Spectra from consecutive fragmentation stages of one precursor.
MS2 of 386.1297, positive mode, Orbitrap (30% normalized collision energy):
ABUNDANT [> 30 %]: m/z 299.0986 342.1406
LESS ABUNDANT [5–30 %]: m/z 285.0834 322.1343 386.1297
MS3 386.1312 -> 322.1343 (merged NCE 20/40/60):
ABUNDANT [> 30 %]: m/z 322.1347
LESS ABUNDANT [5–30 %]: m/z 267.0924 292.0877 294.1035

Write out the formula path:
C20H18F2N3O3+ -(CHFO2)-> C19H17FN3O+
1. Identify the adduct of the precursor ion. [M+H]+
2. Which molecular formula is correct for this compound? C20H17F2N3O3
3. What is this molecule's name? Sarafloxacin
4. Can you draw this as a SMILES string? O=C(O)c1cn(-c2ccc(F)cc2)c2cc(N3CCNCC3)c(F)cc2c1=O
